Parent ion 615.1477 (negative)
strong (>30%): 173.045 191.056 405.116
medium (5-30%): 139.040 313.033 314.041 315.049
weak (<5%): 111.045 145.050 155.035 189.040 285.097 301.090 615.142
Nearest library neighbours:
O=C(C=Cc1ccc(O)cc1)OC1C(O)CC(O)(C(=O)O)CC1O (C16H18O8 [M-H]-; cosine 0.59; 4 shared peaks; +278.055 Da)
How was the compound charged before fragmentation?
[M+Cl]-
Which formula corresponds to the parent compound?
C27H32O14
Annotate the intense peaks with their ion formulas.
191.056 C7H11O6-, 173.045 C7H9O5-, 155.035 C7H7O4-, 139.040 C7H7O3-
Compound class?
Organic oxygen compounds > Organooxygen compounds > Carbohydrates and carbohydrate conjugates
SMILES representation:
O=C(OCC1OC(Oc2ccc(O)cc2COC(=O)C2(O)C(O)CCC(O)C2O)C(O)C(O)C1O)c1ccccc1
MS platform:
Orbitrap ID-X
Collision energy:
NCE 20
